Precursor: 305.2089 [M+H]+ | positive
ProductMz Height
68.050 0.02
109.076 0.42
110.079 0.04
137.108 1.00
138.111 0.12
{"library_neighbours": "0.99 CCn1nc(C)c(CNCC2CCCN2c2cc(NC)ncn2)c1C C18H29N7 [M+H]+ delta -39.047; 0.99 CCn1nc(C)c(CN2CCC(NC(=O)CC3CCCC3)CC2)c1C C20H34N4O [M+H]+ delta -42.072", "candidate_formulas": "C17H27F3O (+0.7 ppm), C15H24N6O (+1.5 ppm), C14H29ClN4O (-4.5 ppm), C14H28N2O5 (+5.9 ppm), C17H30F2S (-6.6 ppm); 13 CHNOPSFCl formulas within 10 ppm", "formula": "C15H24N6O", "fragments": "137.108 C8H13N2+; 109.076 C6H9N2+", "smiles": "CCn1nc(C)c(CN2CCOC(c3nc(C)n[nH]3)C2)c1C", "instrument": "Bruker timsTOF Pro 2", "collision_energy": "40 eV", "ccs": "172.4"}
